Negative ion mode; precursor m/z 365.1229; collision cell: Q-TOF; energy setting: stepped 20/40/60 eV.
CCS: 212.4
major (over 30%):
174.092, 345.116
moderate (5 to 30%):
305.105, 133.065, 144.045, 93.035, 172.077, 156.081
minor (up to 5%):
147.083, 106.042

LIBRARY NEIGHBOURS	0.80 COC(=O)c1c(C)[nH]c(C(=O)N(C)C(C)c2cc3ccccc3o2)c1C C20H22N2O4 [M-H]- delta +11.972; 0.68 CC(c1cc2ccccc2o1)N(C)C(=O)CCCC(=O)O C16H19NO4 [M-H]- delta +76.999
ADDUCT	[M-H]-
CANDIDATE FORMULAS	C17H17F3N4O2 (-0.5 ppm), C15H19FN6O2S (+7.5 ppm), C11H24F2N2O7S (+8.1 ppm); 103 CHNOPSFCl formulas within 10 ppm
FORMULA	C17H17F3N4O2
FRAGMENTS	345.116 C17H15F2N4O2-, 305.105 C17H13N4O2-, 174.092 C11H12NO-
NEUTRAL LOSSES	FH (hydrogen fluoride) to 345.116
SMILES	CC(c1cc2ccccc2o1)N(C)C(=O)Nc1cnn(CC(F)(F)F)c1
